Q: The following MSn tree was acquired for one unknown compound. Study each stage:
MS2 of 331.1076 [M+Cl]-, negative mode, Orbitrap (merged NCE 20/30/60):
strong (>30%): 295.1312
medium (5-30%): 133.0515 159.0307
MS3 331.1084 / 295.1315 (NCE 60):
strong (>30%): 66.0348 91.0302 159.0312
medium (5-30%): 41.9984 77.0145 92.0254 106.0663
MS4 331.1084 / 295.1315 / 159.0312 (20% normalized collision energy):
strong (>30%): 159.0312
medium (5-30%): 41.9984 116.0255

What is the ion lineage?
C15H16ClN6O-, minus ClH gives C15H15N6O-, minus C8H12N2 gives C7H3N4O-
1. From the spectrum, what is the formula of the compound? C15H16N6O
2. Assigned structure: Cn1nc2c(c1C(=O)Nc1ccc3ncnn3c1)CCCC2
